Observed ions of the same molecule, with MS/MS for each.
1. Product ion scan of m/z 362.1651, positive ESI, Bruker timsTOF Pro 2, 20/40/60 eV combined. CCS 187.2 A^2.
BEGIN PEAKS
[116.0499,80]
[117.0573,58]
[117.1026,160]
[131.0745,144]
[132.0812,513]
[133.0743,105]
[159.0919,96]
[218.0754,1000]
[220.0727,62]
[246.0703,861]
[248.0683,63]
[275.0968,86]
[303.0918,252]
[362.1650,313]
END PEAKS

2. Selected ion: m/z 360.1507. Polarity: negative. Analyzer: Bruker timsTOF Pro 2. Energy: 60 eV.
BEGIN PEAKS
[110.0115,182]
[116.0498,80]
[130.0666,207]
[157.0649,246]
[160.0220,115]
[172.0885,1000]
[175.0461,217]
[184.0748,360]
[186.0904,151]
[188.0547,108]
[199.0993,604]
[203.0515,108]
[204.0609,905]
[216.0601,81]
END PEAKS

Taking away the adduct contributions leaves 361.1578 from 362.1651 as [M+H]+, 361.1580 from 360.1507 as [M-H]-.
{"formula": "C17H23N5O2S", "fragments": "from the [M+H]+ precursor, 303.0918 C14H15N4O2S+, 275.0968 C13H15N4OS+, 246.0703 C12H12N3OS+, 218.0754 C11H12N3S+, 117.1026 C5H13N2O+", "smiles": "c1(-c2ccc(CC)cc2)nc(SCC(=O)NCC(=O)NC(C)C)n[nH]1"}
